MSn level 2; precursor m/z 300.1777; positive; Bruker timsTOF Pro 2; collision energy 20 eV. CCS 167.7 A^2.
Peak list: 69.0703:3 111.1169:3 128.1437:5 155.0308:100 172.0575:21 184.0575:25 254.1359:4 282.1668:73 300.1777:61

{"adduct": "[M+H]+", "fragments": "282.1668 C16H22F2NO+; 184.0575 C9H8F2NO+; 172.0575 C8H8F2NO+; 155.0308 C8H5F2O+; 128.1437 C8H18N+", "neutral_losses": "H2O (water) to 282.1668", "formula": "C16H23F2NO2", "groups": "amide; alcohol; benzene ring; aryl fluoride", "smiles": "CCC(CC)(CCO)CNC(=O)c1cc(C)c(F)cc1F"}
